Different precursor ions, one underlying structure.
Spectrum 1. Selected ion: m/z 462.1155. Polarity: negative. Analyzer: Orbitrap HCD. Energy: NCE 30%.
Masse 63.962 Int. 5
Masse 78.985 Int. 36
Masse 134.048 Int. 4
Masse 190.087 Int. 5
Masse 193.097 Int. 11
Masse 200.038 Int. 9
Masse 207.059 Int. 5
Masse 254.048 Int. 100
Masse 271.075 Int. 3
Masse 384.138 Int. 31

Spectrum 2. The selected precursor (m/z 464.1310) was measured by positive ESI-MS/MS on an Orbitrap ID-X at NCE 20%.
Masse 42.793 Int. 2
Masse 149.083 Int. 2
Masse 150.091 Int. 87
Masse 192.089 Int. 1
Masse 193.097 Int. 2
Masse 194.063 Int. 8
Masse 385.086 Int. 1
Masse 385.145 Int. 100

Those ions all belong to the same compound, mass 463.1228 from 462.1155 as [M-H]-, 463.1237 from 464.1310 as [M+H]+.
1. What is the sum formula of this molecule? C21H25N3O5S2
2. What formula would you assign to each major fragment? from the [M-H]- precursor, 384.138 C20H22N3O3S-, 254.048 C11H12NO4S-, 200.038 C8H10NO3S-, 193.097 C10H13N2O2-, 78.985 CH3O2S-
3. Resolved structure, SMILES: COc1ccc(N(C(C)C(=O)NN=Cc2ccc(OC3CSC3)cc2)S(C)(=O)=O)cc1
